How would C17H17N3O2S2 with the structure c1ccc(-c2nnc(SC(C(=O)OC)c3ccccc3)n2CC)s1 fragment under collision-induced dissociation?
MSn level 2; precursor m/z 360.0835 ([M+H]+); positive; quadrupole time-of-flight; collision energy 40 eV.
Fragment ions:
LARGE (>30%): 121.0654
MEDIUM (5-30%): 210.0161, 91.0546, 149.0604, 77.0389
SMALL (<5%): 182.9925, 104.0497, 93.0704
